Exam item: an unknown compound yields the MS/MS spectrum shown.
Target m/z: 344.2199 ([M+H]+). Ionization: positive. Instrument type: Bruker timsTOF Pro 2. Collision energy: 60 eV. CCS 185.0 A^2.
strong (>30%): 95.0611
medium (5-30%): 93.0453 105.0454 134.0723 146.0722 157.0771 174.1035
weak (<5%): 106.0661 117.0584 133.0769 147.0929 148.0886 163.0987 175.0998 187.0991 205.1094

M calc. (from [M+H]+): 344.2199 - 1.0073 = 343.2126 Da
24 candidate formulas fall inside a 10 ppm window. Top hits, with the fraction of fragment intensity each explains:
C17H25N7O +1.6 ppm, 100%
C14H26FN7O2 -1.7 ppm, 85%
C15H30N5O2P -3.2 ppm, 83%
C14H29N7OS -8.2 ppm, 83%
Result: C17H25N7O explains the most MS/MS signal at +1.6 ppm, RDBE 9.
Product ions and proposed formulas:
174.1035 C10H12N3+, loss of C7H14N4O
134.0723 C7H8N3+, loss of C10H18N4O
105.0454 C6H5N2+, loss of C11H21N5O
95.0611 C5H7N2+, loss of C12H19N5O
93.0453 C5H5N2+, loss of C12H21N5O
Bond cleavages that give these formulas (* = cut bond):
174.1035 *c1nc(C)c(C)c(N2CCC(*)C2)n1
105.0454 *c1nc(*)c(C)c(C)n1
95.0611 *Cc1ccn(C)n1
93.0453 *Cc1ccn(C)n1
With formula C17H25N7O, the structure that explains the spectrum is CNC(=O)c1nc(C)c(C)c(N2CCC(NCc3ccn(C)n3)C2)n1.
Stereochemistry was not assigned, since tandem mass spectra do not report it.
